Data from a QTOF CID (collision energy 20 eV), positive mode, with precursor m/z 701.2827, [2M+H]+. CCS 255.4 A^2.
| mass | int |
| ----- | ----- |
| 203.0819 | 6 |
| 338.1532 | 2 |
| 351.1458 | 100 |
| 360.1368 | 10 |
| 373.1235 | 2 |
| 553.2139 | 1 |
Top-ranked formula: C19H18N4O3. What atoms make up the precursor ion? C38H37N8O6+. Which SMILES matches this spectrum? O=C1CN(C(=O)c2ccc(NC(=O)NC3CC3)cc2)c2ccccc2N1. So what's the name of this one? 3-cyclopropyl-1-[4-(3-oxo-1,2,3,4-tetrahydroquinoxaline-1-carbonyl)phenyl]urea.
